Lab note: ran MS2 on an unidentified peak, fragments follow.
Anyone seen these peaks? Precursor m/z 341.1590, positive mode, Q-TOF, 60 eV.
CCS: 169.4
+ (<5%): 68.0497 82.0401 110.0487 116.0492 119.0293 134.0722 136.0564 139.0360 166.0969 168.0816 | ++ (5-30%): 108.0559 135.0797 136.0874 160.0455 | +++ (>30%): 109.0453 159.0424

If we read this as [M+H]+, the neutral should be 341.1590 - 1.0073 = 340.1517 Da.
Taking C16H19F3N4O from the 49 candidates at 10 ppm (+1.8 ppm error, RDBE 8).
Consistent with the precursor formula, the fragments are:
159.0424 C8H6F3+, loss of C8H14N4O
139.0360 C8H5F2+, loss of C8H15FN4O
136.0874 C7H10N3+, loss of C9H10F3NO
119.0293 C8H4F+, loss of C8H16F2N4O
109.0453 C7H6F+, loss of C9H14F2N4O
108.0559 C5H6N3+, loss of C11H14F3NO
82.0401 C3H4N3+, loss of C13H16F3NO
Portions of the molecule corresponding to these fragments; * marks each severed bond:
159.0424 *Cc1ccccc1C(F)(F)F
136.0874 *Cc1nc2n(n1)CCCC2*
Final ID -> C1(NCc2ccccc2C(F)(F)F)CCCn2nc(COC)nc21 | C16H19F3N4O
Because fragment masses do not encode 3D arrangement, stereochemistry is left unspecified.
